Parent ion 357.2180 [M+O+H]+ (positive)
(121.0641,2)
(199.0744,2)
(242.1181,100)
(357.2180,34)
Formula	C21H28N2O2
Precursor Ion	C21H29N2O3+
Fragments	242.1181 C15H16NO2+
Smiles	Cc1oc(-c2ccccc2)c(C(=O)NCCN2CCCCC2C)c1C
Instrument	Bruker timsTOF Pro 2
Collision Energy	20 eV
Ccs	190.7
